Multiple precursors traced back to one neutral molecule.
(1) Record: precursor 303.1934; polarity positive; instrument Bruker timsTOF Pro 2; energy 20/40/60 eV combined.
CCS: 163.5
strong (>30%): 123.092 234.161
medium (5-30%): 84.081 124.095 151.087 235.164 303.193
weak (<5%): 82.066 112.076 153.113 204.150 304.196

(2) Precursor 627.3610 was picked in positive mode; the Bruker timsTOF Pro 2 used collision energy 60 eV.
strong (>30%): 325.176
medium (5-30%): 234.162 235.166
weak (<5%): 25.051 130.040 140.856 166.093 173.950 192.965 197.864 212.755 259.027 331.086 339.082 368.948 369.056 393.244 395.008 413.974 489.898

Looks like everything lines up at 302.1861 from 303.1934 as [M+H]+, 302.1859 from 627.3610 as [2M+Na]+ neutral.
Chemical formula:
C15H22N6O
Peak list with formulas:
from the [2M+Na]+ precursor, 325.176 C15H22N6NaO+; 235.166 C11H19N6+; 234.162 C13H20N3O+
Structure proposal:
Cc1nn(C)c(C)c1CC(=O)N1CCCC1Cn1ccnn1
